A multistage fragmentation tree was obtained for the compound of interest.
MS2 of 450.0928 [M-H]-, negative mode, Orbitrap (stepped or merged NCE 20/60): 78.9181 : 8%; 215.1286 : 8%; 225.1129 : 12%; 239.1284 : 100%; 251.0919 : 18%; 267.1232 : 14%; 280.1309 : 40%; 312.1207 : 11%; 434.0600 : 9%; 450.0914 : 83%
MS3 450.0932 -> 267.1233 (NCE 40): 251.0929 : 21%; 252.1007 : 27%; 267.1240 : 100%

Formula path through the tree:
C22H21BrN5O- -(C7H6BrN)-> C15H15N4O-
Formula	C22H22BrN5O
Smiles	CC(C)(C)c1ccc(-c2nc3nc(CNc4ccc(Br)cc4)cc(=O)n3[nH]2)cc1
Name	5-{[(4-BROMOPHENYL)AMINO]METHYL}-2-(4-TERT-BUTYLPHENYL)-4H,7H-[1,2,4]TRIAZOLO[1,5-A]PYRIMIDIN-7-ONE
